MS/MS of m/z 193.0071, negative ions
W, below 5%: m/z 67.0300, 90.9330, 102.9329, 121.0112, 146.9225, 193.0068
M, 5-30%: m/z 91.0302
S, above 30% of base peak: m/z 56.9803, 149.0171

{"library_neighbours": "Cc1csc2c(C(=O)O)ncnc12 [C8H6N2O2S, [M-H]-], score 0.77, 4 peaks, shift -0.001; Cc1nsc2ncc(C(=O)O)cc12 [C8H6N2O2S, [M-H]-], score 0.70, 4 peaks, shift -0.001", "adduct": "[M-H]-", "formula": "C8H6N2O2S", "fragments": "149.0171 C7H5N2S-", "neutral_losses": "CO2 (carbon dioxide) to 149.0171", "groups": "carboxylic acid; thiophene; pyrazole", "smiles": "O=C(O)c1ccc(-c2ccn[nH]2)s1", "instrument": "Orbitrap ID-X", "collision_energy": "merged NCE 15/20/60"}
